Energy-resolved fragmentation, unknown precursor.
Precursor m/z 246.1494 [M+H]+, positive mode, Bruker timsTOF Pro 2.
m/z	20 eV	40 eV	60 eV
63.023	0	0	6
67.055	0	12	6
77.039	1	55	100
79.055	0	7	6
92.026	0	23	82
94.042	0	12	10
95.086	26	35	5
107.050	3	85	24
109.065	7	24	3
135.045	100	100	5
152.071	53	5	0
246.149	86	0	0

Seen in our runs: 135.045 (C8H7O2+) tops the low-energy scan, 77.039 (C6H5+) tops the high-energy scan.
For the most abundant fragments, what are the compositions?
152.071 C8H10NO2+; 135.045 C8H7O2+; 109.065 C7H9O+; 107.050 C7H7O+; 95.086 C7H11+; 94.042 C6H6O+; 92.026 C6H4O+; 77.039 C6H5+
Which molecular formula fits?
C15H19NO2
What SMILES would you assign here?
COc1cccc(C(=O)NC2CCCC3CC32)c1
